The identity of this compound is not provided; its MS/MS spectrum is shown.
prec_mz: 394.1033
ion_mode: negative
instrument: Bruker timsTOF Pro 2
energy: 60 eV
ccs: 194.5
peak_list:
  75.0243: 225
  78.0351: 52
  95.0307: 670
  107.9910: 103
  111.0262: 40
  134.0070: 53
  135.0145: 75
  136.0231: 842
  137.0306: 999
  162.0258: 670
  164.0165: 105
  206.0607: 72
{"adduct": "[M-H]-", "precursor_ion": "C21H17FN3O2S-", "formula": "C21H18FN3O2S", "smiles": "O=C(Nc1sc2c(c1C(=O)NCc1cccnc1)CCC2)c1ccccc1F", "name": "2-(2-fluorobenzamido)-N-[(pyridin-3-yl)methyl]-4H,5H,6H-cyclopenta[b]thiophene-3-carboxamide"}
